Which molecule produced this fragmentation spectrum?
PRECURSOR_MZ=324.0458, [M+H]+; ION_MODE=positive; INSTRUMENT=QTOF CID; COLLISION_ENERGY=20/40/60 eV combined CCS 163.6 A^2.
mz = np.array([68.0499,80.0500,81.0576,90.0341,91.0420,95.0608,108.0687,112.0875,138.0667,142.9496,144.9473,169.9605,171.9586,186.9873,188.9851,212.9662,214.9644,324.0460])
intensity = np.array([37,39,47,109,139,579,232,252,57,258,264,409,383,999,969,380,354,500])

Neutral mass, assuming [M+H]+: 324.0458 - 1.0073 = 323.0385 Da.
The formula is C12H14BrN5O (+1.1 ppm, RDBE 8).
Assigned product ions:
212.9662 C7H6BrN2O+, loss of C5H9N3
186.9873 C6H8BrN2+, loss of C6H7N3O
169.9605 C6H5BrN+, loss of C6H10N4O
138.0667 C6H8N3O+, loss of C6H7BrN2
112.0875 C5H10N3+, loss of C7H5BrN2O
108.0687 C6H8N2+, loss of C6H7BrN3O
95.0608 C5H7N2+, loss of C7H8BrN3O
91.0420 C6H5N+, loss of C6H10BrN4O
90.0341 C6H4N+, loss of C6H11BrN4O
Cleavage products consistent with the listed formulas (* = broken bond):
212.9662 *C(=O)Nc1ccc(Br)c(C)n1
186.9873 *Nc1ccc(Br)c(C)n1
169.9605 *c1ccc(Br)c(C)n1
138.0667 *C(=O)NCCc1cn[nH]c1
The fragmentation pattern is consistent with Cc1nc(NC(=O)NCCc2cn[nH]c2)ccc1Br, formula C12H14BrN5O.
